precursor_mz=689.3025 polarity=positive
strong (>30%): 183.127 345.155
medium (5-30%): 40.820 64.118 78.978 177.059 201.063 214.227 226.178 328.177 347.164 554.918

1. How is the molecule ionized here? [2M+H]+
2. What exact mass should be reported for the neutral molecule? 344.1485
3. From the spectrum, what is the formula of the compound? C17H20N4O4
4. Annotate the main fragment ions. 345.155 C17H21N4O4+
5. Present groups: lactam; piperazine; furan
6. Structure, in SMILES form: o1cccc1C1CC1c1nc(CCN2CCN(CC)C(=O)C2=O)no1
7. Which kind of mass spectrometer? Bruker timsTOF Pro 2
8. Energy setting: 40 eV
9. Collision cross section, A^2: 246.6
